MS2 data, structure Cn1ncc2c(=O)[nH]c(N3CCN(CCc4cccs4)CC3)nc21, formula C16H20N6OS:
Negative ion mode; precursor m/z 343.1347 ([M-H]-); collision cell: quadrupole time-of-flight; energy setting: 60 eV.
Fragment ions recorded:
148.039 = 10 [C6H4N4O-]
148.042 = 4
148.049 = 11
148.054 = 10
149.048 = 7 [C6H5N4O-]
164.058 = 10 [C6H6N5O-]
176.058 = 100 [C7H6N5O-]
178.073 = 26 [C7H8N5O-]
178.079 = 3
188.058 = 12 [C8H6N5O-]
190.073 = 38 [C8H8N5O-]
218.102 = 4
